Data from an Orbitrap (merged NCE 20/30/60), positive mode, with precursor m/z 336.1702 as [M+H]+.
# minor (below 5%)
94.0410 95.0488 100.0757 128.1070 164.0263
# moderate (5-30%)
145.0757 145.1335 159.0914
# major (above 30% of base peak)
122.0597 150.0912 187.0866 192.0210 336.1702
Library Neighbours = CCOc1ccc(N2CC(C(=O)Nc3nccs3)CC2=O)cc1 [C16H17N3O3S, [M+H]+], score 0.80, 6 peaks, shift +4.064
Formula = C20H21N3O2
Precursor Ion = C20H22N3O2+
Fragments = 187.0866 C11H11N2O+, 159.0914 C10H11N2+, 150.0912 C9H12NO+, 145.0757 C9H9N2+, 122.0597 C7H8NO+
Groups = lactam, benzene ring, imidazole
Smiles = CCOc1ccc(N2CC(c3nc4ccc(C)cc4[nH]3)CC2=O)cc1
